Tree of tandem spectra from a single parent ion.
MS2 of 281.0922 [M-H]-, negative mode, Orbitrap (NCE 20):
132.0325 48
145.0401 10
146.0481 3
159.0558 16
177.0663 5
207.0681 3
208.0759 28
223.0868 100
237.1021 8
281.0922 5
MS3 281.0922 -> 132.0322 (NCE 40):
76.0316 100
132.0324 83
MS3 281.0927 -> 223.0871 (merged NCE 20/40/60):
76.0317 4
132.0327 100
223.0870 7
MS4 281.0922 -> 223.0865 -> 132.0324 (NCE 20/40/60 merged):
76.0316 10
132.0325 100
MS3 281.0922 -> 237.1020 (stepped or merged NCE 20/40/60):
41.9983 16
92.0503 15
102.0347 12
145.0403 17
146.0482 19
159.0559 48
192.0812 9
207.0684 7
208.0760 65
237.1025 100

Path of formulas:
C16H13N2O3- -(C9H9O2)-> C7H4N2O-
C16H13N2O3- -(C2H2O2)-> C14H11N2O- -(C7H7)-> C7H4N2O-
C16H13N2O3- -(CO2)-> C15H13N2O-
formula: C16H14N2O3
smiles: O=C(O)COc1nn(Cc2ccccc2)c2ccccc12
name: bendazac
